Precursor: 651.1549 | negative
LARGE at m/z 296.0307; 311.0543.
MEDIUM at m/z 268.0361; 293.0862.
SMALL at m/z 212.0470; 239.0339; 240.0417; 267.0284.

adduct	[M+HCOO]-
neutral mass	606.1585
formula	C28H30O15
fragments	311.0543 C17H11O6-; 296.0307 C16H8O6-; 293.0862 C11H17O9-; 268.0361 C15H8O5-
smiles	COc1cc2c(=O)c(-c3ccc4c(c3)OCO4)coc2cc1OC1OC(COC2OCC(O)(CO)C2O)C(O)C(O)C1O
instrument	Orbitrap ID-X
collision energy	NCE 15/20/60 merged
